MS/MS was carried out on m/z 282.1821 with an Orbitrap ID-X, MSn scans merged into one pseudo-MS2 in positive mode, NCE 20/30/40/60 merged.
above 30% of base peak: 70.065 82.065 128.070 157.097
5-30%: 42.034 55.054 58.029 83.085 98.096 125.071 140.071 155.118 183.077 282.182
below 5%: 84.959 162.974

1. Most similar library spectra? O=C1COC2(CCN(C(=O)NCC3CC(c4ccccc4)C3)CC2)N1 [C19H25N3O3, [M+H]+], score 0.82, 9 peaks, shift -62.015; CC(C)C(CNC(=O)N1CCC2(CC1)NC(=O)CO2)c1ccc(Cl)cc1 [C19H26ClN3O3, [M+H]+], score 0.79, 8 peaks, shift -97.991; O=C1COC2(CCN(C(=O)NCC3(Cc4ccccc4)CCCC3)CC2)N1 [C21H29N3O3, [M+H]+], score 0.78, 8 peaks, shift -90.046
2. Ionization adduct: [M+H]+
3. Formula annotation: C14H23N3O3
4. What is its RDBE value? 5
5. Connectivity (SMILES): O=C1COC2(CCN(C(=O)NC3CCCCC3)CC2)N1
6. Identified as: N-cyclohexyl-3-oxo-1-oxa-4,8-diazaspiro[4.5]decane-8-carboxamide
